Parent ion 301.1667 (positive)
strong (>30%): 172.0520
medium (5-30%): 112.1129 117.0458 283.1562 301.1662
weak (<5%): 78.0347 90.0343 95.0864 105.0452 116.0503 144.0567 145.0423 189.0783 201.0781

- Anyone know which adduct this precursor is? [M+H]+
- Formulas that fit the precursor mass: C16H20N4O2 (+2.7 ppm), C8H24N6O4S (+4.8 ppm), C9H25FN6S2 (+9.4 ppm); 25 CHNOPSFCl formulas within 10 ppm
- Based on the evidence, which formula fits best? C16H20N4O2
- Major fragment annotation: 283.1562 C16H19N4O+; 172.0520 C9H6N3O+; 144.0567 C8H6N3+; 112.1129 C7H14N+; 78.0347 C5H4N+
- What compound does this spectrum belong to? {2-ethyl-1-[1-(pyridin-3-yl)-1H-pyrazole-4-carbonyl]pyrrolidin-2-yl}methanol
- 2D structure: CCC1(CO)CCCN1C(=O)c1cnn(-c2cccnc2)c1
- Which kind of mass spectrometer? Bruker timsTOF Pro 2
- Energy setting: 20/40/60 eV combined
- CCS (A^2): 174.5
